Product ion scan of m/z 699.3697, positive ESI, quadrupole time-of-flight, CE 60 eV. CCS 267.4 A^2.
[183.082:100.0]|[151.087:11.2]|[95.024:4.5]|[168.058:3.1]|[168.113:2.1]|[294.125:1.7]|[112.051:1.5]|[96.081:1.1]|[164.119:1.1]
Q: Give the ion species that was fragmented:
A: [2M+H]+
Q: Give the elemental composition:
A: C18H24FN3O3
Q: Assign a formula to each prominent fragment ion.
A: 95.024 C4H3N2O+
Q: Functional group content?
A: amide; methoxy; benzene ring; pyrazole; aryl fluoride
Q: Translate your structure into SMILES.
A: COc1cc(F)c(C(C)NC(=O)c2cnn(C(C)(C)C)c2)cc1OC
